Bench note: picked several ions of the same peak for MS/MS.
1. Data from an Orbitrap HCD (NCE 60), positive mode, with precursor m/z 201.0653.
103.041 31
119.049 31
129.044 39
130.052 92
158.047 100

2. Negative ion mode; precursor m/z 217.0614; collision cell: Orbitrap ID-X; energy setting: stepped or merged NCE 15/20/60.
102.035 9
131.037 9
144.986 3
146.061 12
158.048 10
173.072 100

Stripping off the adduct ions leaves 218.0686 from 201.0653 as [M+H-H2O]+, 218.0687 from 217.0614 as [M-H]-.
formula	C11H10N2O3
fragments	from the [M+H-H2O]+ precursor, 158.047 C9H6N2O+; 130.052 C8H6N2+; 129.044 C8H5N2+
smiles	Cn1nc(CC(=O)O)c2ccccc2c1=O
